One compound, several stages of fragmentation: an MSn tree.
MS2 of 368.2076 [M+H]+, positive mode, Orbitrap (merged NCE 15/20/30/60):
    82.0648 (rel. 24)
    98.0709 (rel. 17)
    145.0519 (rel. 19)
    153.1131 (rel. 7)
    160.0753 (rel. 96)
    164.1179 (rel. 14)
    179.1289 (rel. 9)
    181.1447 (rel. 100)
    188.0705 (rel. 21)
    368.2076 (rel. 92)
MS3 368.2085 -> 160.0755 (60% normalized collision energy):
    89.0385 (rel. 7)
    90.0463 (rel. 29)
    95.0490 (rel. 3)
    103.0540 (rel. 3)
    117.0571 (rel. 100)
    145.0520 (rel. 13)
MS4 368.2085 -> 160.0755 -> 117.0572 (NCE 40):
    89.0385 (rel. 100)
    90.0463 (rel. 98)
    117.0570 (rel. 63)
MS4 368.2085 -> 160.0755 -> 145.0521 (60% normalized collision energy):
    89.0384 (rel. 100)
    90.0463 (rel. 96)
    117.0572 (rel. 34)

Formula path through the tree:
C20H26N5O2+ -(C10H16N4O)-> C10H10NO+ -(C2H3O)-> C8H7N+
C20H26N5O2+ -(C10H16N4O)-> C10H10NO+ -(CH3)-> C9H7NO+
Elemental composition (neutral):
C20H25N5O2
Canonical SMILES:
n1cn(CC)c(C2CCN(C(=O)Cc3c[nH]c4ccc(OC)cc34)CC2)n1
Identify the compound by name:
1-[4-(4-ethyl-4H-1,2,4-triazol-3-yl)piperidin-1-yl]-2-(5-methoxy-1H-indol-3-yl)ethan-1-one
